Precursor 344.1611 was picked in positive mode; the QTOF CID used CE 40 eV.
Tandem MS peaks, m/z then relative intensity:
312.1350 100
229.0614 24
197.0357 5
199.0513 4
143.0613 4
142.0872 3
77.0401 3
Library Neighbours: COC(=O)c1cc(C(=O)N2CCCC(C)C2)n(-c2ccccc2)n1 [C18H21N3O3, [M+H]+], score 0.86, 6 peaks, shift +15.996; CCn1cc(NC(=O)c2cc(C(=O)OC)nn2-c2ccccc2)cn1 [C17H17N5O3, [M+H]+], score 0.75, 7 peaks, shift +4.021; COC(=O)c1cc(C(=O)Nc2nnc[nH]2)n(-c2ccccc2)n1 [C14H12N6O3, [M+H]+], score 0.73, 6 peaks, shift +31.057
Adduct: [M+H]+
Neutral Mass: 343.1532
Candidate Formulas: C13H24F3N3O2S (-0.9 ppm), C18H21N3O4 (+1.8 ppm), C16H20F3N3O2 (+8.9 ppm); 50 CHNOPSFCl formulas within 10 ppm
Formula: C18H21N3O4
Neutral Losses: CH4O (methanol) to 312.1350
Diagnostic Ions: 77.0401 = phenyl
Smiles: COC(=O)c1cc(C(=O)N2CCC(OC)CC2)n(-c2ccccc2)n1
Name: methyl 5-(4-methoxypiperidine-1-carbonyl)-1-phenyl-1H-pyrazole-3-carboxylate
